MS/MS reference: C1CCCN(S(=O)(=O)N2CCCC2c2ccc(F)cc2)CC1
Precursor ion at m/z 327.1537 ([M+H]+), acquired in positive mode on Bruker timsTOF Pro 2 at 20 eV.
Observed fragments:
98.097 5 C6H12N+
149.077 100 C10H10F+
162.059 12 C6H12NO2S+
164.088 4 C10H11FN+
179.086 4
191.086 14
231.117 5 C10H19N2O2S+
327.154 81 C16H24FN2O2S+
CCS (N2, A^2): 164.0
